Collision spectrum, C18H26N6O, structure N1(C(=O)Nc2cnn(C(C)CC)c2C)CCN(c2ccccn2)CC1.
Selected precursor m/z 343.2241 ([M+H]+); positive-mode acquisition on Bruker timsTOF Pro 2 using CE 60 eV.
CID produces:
78.0341 (int. 30)
94.0656 (int. 8)
95.0602 (int. 5)
119.0612 (int. 11)
121.0766 (int. 100)
124.0513 (int. 25)
147.0923 (int. 12)
148.0894 (int. 5)
CCS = 181.0
